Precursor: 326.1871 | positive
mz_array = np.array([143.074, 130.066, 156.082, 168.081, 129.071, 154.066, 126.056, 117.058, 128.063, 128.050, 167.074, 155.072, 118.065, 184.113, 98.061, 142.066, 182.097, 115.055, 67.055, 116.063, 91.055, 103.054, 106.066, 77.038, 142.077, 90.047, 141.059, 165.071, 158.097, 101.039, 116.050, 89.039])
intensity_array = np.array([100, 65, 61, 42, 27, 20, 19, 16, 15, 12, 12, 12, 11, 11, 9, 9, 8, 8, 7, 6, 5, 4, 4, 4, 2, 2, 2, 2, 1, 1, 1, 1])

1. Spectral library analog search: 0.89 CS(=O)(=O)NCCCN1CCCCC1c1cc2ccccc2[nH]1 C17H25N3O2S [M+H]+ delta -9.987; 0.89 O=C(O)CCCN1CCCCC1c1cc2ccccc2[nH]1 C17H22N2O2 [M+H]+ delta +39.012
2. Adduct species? [M+H]+
3. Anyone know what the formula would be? C19H23N3O2
4. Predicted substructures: imide; tertiary amine; benzene ring; indole; piperidine
5. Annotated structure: O=C1CCC(=O)N1CCN1CCCCC1c1cc2ccccc2[nH]1
6. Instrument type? Bruker timsTOF Pro 2
7. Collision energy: 60 eV
8. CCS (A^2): 172.2
